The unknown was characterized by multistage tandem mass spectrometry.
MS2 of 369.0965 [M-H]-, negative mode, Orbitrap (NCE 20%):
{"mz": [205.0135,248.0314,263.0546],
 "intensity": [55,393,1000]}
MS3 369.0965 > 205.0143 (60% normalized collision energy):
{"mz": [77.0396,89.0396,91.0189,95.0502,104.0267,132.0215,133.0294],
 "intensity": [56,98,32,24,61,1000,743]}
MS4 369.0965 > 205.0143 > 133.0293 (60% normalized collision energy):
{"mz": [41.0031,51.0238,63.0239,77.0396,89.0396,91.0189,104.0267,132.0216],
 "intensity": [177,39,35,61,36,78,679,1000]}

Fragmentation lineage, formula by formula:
C20H17O7- -(C10H12O2)-> C10H5O5- -(C2O3)-> C8H5O2-
Question: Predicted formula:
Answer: C20H18O7
Question: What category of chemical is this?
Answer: Fatty Acyls / Fatty acid esters
Question: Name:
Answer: 2-O-methylbutyrolactone II
Question: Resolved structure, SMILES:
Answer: COC(=O)C1(Cc2ccc(O)cc2)OC(=O)C(OC)=C1c1ccc(O)cc1
